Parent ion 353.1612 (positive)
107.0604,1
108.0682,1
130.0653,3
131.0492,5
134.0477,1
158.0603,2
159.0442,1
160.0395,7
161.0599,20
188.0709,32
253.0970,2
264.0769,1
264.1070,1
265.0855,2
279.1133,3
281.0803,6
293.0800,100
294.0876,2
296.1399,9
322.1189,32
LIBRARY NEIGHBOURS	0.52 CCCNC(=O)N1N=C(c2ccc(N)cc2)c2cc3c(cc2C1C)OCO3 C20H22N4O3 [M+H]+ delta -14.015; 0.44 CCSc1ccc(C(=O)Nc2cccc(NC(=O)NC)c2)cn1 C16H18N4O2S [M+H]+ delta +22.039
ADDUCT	[M+H]+
NEUTRAL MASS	352.1535
CANDIDATE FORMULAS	C19H20N4O3 (+1.1 ppm), C17H22F2N4S (+1.7 ppm), C15H24F3N2O2P (+3.3 ppm), C18H25ClN2O3 (-4.1 ppm); 30 CHNOPSFCl formulas within 5 ppm
FORMULA	C19H20N4O3
FRAGMENTS	322.1189 C18H16N3O3+, 188.0709 C11H10NO2+, 161.0599 C10H9O2+
RDBE	12
GROUPS	aniline nitrogen; urea; benzene ring
SMILES	CNC(=O)N1N=C(c2ccc(N)cc2)c2cc3c(cc2CC1C)OCO3
INSTRUMENT	Orbitrap ID-X
COLLISION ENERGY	NCE 45
